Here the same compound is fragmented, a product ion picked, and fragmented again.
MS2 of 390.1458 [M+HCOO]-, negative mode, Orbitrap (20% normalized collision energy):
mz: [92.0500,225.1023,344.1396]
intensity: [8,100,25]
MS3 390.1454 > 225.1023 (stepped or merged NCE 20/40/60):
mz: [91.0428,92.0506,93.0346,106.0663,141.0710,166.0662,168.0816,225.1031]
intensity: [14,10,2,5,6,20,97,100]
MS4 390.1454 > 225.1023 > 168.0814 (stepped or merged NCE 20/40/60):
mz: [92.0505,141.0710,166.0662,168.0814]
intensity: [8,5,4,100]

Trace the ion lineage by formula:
C22H20N3O4- -(C8H7NO3)-> C14H13N2O- -(C2H3NO)-> C12H10N-
1. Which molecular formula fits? C21H19N3O2
2. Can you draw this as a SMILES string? CN(C(=O)c1cccc(NC(=O)Nc2ccccc2)c1)c1ccccc1
